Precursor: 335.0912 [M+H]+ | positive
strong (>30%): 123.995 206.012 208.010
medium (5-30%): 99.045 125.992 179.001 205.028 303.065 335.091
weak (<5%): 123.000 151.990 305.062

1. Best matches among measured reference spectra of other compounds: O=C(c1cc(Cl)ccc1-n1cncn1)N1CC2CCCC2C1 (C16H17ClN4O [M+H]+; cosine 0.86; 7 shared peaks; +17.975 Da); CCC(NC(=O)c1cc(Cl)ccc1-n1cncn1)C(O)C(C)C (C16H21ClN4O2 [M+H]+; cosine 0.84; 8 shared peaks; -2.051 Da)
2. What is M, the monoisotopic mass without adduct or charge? 334.0833
3. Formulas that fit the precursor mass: C11H16FN4O5P (-0.9 ppm), C15H15ClN4O3 (+2.0 ppm), C10H15FN6O4S (-6.1 ppm), C9H15F4N4O3P (+6.4 ppm), C10H17F3N2O5S (+8.7 ppm); 96 CHNOPSFCl formulas within 10 ppm
4. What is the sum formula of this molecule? C15H15ClN4O3
5. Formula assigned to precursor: C15H16ClN4O3+
6. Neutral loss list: CH4O (methanol) to 303.065
7. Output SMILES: COC(=O)C1(CNC(=O)c2cc(Cl)ccc2-n2cncn2)CC1
8. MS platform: Bruker timsTOF Pro 2
9. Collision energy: 20/40/60 eV combined
10. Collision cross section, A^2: 177.0
